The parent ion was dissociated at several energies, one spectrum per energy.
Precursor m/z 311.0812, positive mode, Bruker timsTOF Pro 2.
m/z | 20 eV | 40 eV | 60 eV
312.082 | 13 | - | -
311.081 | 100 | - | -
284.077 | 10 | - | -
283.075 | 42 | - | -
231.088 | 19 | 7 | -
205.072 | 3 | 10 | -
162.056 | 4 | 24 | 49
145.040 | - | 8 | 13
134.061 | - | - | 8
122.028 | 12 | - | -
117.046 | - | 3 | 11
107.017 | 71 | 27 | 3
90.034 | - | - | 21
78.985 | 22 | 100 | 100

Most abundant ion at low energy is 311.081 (C12H15N4O4S+); at high energy it is 78.985 (CH3O2S+).
{"adduct": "[M+H]+", "fragments": "231.088 C11H11N4O2+; 107.017 C3H7O2S+; 78.985 CH3O2S+", "formula": "C12H14N4O4S", "name": "methyl 4-[2-(2-methanesulfonylethyl)-2H-1,2,3,4-tetrazol-5-yl]benzoate", "smiles": "COC(=O)c1ccc(-c2nnn(CCS(C)(=O)=O)n2)cc1"}
